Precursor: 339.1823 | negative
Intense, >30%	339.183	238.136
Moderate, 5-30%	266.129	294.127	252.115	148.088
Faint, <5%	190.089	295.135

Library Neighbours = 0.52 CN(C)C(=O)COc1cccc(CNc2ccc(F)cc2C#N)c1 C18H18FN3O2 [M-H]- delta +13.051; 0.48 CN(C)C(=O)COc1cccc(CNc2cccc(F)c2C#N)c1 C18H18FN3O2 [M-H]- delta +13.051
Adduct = [M-H]-
Candidate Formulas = C19H32OS2 (+0.3 ppm), C19H24N4O2 (-1.0 ppm), C17H23F3N4 (+6.2 ppm); 35 CHNOPSFCl formulas within 10 ppm
Formula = C19H24N4O2
Precursor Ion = C19H23N4O2-
Smiles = CN(C)C(=O)COc1ccccc1CNc1ccnc(C2(C)CC2)n1
Name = N,N-dimethyl-2-[2-({[2-(1-methylcyclopropyl)pyrimidin-4-yl]amino}methyl)phenoxy]acetamide
Instrument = Bruker timsTOF Pro 2
Collision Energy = 20 eV
Ccs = 186.7
